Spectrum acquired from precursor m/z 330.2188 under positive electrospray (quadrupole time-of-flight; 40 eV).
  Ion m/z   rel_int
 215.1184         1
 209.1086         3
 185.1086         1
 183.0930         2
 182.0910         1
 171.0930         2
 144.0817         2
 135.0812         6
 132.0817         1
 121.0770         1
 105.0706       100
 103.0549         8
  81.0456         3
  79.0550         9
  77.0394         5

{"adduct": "[M+H]+", "neutral_mass": "329.2103", "precursor_ion": "C19H28N3O2+", "fragments": "105.0706 C8H9+, 103.0549 C8H7+, 79.0550 C6H7+", "diagnostic_ions": "77.0394 = phenyl", "formula": "C19H27N3O2", "rdbe": "8", "groups": "methoxy; secondary amine; benzene ring; pyrazole", "smiles": "COCc1cccc(CNC2CCOC2c2ccnn2C(C)C)c1", "name": "(2S,3S)-N-{[3-(methoxymethyl)phenyl]methyl}-2-[1-(propan-2-yl)-1H-pyrazol-5-yl]oxolan-3-amine"}
